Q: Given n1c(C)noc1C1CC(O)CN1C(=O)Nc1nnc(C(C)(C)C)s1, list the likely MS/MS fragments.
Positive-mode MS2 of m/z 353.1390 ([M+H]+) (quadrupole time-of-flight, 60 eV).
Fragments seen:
mz: [68.050, 69.010, 86.061, 100.981, 127.992, 141.048, 169.030, 184.055]
intensity: [8, 5, 51, 5, 100, 7, 5, 80]
label: ["C4H6N+", "C2HN2O+", "C4H8NO+", null, "C3H2N3OS+", "C6H9N2S+", null, "C7H10N3OS+"]
CCS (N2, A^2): 184.7
